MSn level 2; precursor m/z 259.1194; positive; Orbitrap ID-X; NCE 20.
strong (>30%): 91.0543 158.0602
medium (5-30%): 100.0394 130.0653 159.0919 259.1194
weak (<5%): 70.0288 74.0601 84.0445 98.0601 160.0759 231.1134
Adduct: [M+H]+
Neutral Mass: 258.1117
Candidate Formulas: C13H14N4O2 (+1.7 ppm), C8H17F3N4S (-1.9 ppm), C10H15FN4O3 (-2.7 ppm), C11H19N2O3P (-4.7 ppm); 8 CHNOPSFCl formulas within 5 ppm
Formula: C13H14N4O2
Rdbe: 9
Smiles: O=C(c1cn(Cc2ccccc2)nn1)N1CC(O)C1
